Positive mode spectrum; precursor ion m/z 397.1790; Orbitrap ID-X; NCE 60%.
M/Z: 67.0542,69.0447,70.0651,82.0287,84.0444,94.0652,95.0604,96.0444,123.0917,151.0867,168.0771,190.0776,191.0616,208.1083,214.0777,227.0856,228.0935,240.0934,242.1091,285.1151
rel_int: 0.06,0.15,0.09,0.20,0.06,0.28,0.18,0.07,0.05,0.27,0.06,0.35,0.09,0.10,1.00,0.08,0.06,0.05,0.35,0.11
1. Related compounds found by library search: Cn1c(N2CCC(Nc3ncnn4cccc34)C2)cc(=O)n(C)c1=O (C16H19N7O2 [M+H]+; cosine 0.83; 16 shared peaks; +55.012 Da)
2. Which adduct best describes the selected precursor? [M+H]+
3. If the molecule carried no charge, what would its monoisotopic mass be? 396.1710
4. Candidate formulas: C15H24F4N6S (-0.5 ppm), C11H23F2N10O2P (+1.5 ppm), C20H21FN6O2 (+1.8 ppm), C14H23F3N6O4 (-3.9 ppm), C18H31F2O3PS (+4.5 ppm); 58 CHNOPSFCl formulas within 5 ppm
5. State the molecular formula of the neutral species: C20H21FN6O2
6. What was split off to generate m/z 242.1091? C6H9N3O2
7. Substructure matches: benzene ring; pyrrolidine; pyrimidine; aryl fluoride
8. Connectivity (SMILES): Cn1c(N2CCC(Nc3nccc(-c4ccccc4F)n3)C2)cc(=O)n(C)c1=O
